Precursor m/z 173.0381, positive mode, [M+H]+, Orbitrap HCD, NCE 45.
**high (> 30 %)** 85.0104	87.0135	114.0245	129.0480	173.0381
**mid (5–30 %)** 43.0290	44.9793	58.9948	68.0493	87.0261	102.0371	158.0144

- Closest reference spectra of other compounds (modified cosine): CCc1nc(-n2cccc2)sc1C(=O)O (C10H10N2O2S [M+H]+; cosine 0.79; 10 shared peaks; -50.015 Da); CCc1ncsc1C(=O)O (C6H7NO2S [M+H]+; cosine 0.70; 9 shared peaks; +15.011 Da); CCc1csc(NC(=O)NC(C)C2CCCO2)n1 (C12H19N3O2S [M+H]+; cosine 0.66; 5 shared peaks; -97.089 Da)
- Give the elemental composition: C6H8N2O2S
- 2D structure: OC(=O)c1sc(N)nc1CC
